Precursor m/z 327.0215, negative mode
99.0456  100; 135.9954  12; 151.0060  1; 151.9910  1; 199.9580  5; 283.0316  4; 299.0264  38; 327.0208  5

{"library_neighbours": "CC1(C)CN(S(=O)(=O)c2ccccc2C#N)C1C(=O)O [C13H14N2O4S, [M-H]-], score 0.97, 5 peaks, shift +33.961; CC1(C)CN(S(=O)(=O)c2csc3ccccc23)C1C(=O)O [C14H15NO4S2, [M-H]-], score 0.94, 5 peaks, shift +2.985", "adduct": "[M-H]-", "neutral_mass": "328.0285", "formula": "C13H13ClN2O4S", "precursor_ion": "C13H12ClN2O4S-", "smiles": "CC1(C)CN(S(=O)(=O)c2ccc(Cl)cc2C#N)C1C(=O)O", "name": "1-(4-chloro-2-cyanobenzenesulfonyl)-3,3-dimethylazetidine-2-carboxylic acid", "instrument": "Bruker timsTOF Pro 2", "collision_energy": "stepped 20/40/60 eV", "ccs": "169.4"}
